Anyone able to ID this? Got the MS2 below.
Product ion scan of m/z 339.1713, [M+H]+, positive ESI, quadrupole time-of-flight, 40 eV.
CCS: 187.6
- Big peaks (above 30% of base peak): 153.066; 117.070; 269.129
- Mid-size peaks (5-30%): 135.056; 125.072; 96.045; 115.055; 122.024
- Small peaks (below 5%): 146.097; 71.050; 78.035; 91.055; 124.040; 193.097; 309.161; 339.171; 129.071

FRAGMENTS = 269.129 C16H17N2O2+; 153.066 C7H9N2O2+; 135.056 C7H7N2O+; 125.072 C6H9N2O+; 122.024 C6H4NO2+; 117.070 C9H9+; 115.055 C9H7+; 96.045 C5H6NO+
DIAGNOSTIC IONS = 91.055 = benzyl/tropylium
FORMULA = C20H22N2O3
GROUPS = amide, benzene ring, pyridine
SMILES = CN(C(=O)c1ccnc(OC2CCOC2)c1)C1Cc2ccccc2C1
